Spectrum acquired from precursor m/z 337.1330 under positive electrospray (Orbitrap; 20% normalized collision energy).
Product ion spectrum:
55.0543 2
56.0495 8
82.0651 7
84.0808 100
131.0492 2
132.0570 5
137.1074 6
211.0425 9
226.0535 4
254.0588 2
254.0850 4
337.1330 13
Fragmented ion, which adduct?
[M+H]+
What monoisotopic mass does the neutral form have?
336.1256
Write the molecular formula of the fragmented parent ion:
C15H21N4O3S+
Fragment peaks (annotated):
84.0808 C5H10N+, 82.0651 C5H8N+, 56.0495 C3H6N+
Give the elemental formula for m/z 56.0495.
C3H6N+
Neutral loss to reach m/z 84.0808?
C10H11N3O3S
Motif-indicating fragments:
84.0808 = tetrahydropyridinium (piperidine type)
Deduce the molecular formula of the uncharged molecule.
C15H20N4O3S
Rings/DBs:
8
Substructures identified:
secondary amine, benzene ring, piperidine
Top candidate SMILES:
CS(=O)(=O)c1cccc(OCc2cn(C3CCNCC3)nn2)c1
